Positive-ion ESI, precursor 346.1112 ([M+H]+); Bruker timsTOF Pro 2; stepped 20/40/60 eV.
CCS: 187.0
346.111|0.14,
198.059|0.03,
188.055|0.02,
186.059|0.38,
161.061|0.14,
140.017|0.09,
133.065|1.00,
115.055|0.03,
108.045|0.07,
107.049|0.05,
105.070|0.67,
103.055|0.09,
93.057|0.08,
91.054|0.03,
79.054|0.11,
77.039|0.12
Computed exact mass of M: 345.1035. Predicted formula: C18H19NO4S. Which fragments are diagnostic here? 91.054 = benzyl/tropylium; 77.039 = phenyl. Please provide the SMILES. CCS(=O)(=O)c1ccc(NC(=O)C2COc3ccccc3C2)cc1.
